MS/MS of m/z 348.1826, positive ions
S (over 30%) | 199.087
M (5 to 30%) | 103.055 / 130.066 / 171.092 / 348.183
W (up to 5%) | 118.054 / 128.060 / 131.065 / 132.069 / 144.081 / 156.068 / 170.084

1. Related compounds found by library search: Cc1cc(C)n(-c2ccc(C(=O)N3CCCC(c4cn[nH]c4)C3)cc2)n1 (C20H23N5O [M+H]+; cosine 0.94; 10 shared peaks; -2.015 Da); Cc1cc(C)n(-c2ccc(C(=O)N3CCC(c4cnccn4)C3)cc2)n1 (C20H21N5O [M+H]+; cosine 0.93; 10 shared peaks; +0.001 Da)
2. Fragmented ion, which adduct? [M+H]+
3. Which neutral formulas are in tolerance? C20H21N5O (+2.1 ppm), C19H26ClN3O (-3.2 ppm), C11H27ClFN5O4 (+5.1 ppm), C17H25N5OS (-7.7 ppm), C9H27ClFN9S (-8.5 ppm); 40 CHNOPSFCl formulas within 10 ppm
4. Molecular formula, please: C20H21N5O
5. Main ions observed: 199.087 C12H11N2O+; 171.092 C11H11N2+; 156.068 C10H8N2+; 132.069 C8H8N2+; 130.066 C9H8N+
6. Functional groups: amide, benzene ring, pyrrolidine, pyrazole, pyrimidine
7. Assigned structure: Cc1cc(C)n(-c2ccc(C(=O)N3CCC(c4ncccn4)C3)cc2)n1
8. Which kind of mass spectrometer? Bruker timsTOF Pro 2
9. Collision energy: 20/40/60 eV combined
10. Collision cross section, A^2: 195.2
